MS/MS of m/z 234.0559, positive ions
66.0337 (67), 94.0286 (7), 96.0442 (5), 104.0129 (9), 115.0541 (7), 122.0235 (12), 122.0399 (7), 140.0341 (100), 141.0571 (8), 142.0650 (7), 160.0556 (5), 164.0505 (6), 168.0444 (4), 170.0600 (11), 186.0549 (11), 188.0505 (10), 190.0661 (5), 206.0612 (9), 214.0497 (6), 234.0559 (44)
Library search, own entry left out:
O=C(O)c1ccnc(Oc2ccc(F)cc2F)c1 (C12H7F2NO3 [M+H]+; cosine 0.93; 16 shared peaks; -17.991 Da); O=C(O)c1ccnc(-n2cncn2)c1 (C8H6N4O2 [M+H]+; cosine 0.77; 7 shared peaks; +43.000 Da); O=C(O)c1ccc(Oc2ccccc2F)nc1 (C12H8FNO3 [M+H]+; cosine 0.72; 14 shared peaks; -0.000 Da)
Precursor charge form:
[M+H]+
Which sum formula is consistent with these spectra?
C12H8FNO3
Deduce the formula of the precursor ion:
C12H9FNO3+
Annotate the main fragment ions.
206.0612 C11H9FNO2+, 188.0505 C11H7FNO+, 186.0549 C11H8NO2+, 170.0600 C11H8NO+, 140.0341 C6H6NO3+, 122.0235 C6H4NO2+, 104.0129 C6H2NO+, 66.0337 C4H4N+
Losses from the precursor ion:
CO (carbon monoxide) to 206.0612, CH2O2 (formic acid (or H2O + CO)) to 188.0505
Can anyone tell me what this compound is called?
4-pyridinecarboxylic acid,2-(2-fluorophenoxy)-
Canonical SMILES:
O=C(O)c1ccnc(Oc2ccccc2F)c1
Instrument:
Orbitrap ID-X
Energy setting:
45% (normalized)
